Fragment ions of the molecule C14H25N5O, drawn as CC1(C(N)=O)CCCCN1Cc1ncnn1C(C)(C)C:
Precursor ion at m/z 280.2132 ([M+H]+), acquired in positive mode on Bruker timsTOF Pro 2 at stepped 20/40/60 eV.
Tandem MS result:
# s (>30%)
98.0972,179.1301,224.1510
# m (5-30%)
96.0816,97.0891,110.0973,127.1237,155.1189,235.1926,280.2133
# w (<5%)
82.0404,82.0659,126.0922
Collision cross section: 166.2
